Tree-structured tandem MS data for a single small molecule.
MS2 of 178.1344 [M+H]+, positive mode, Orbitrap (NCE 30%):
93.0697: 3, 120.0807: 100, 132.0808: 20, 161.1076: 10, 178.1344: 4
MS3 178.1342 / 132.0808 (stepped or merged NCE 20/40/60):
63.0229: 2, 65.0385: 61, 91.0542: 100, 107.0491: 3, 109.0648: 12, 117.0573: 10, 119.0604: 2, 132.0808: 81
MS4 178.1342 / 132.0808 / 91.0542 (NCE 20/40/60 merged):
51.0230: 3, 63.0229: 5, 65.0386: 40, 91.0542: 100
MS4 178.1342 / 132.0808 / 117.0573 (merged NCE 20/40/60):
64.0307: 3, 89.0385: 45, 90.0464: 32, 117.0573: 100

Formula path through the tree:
C10H16N3+, minus CH6N2 gives C9H10N+, minus C2H3N gives C7H7+
C10H16N3+, minus CH6N2 gives C9H10N+, minus CH3 gives C8H7N+
- what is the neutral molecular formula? C10H15N3
- 2D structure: C(N=C(C)N)c1cccc(CN)c1
